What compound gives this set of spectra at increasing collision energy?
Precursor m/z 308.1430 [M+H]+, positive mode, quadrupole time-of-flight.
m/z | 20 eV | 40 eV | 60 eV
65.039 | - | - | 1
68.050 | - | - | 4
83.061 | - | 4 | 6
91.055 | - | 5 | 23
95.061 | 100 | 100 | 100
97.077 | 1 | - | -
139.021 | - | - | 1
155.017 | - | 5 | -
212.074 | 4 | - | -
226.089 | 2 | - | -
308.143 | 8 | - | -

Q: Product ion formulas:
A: 95.061 C5H7N2+; 91.055 C7H7+
Q: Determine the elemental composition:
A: C15H21N3O2S
Q: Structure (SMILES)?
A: Cc1ccc(S(=O)(=O)CC(C)NCc2ccnn2C)cc1
